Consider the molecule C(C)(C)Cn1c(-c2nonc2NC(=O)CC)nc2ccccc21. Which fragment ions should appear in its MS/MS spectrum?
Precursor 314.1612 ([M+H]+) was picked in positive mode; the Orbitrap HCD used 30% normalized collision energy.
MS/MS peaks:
314.161:4 258.135:100 216.113:16 202.072:21 200.118:6 160.050:2 57.033:22
